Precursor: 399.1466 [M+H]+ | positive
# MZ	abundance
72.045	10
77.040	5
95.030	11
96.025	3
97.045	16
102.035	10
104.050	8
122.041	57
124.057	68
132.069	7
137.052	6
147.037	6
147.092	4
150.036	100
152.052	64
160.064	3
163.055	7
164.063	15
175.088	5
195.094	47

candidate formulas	C20H19FN4O4 (+0.7 ppm), C14H21F3N4O6 (-5.0 ppm), C12H21ClF6N6 (-6.8 ppm), C11H23ClN8O6 (-9.0 ppm); 147 CHNOPSFCl formulas within 10 ppm
formula	C20H19FN4O4
fragments	195.094 C10H12FN2O+; 164.063 C8H7FN3+; 152.052 C8H7FNO+; 150.036 C8H5FNO+; 124.057 C7H7FN+; 122.041 C7H5FN+; 97.045 C6H6F+; 95.030 C6H4F+
groups	amide; aniline nitrogen; benzene ring; aryl fluoride
smiles	CN(C)C(=O)c1cc(NCc2noc(C3COc4ccccc4O3)n2)ccc1F
instrument	Bruker timsTOF Pro 2
collision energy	60 eV
ccs	181.6
